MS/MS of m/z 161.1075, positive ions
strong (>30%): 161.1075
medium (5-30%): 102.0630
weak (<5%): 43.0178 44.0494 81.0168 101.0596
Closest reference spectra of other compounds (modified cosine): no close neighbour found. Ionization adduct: [M+H]+. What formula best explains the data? C10H12N2. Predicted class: Benzenoids / Benzene and substituted derivatives. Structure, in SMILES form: C1CNC(Cc2ccccc2)=N1. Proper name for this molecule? 2-(phenylmethyl)-4,5-dihydro-1H-imidazol-3-ium. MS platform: Orbitrap ID-X. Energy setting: 20% (normalized).
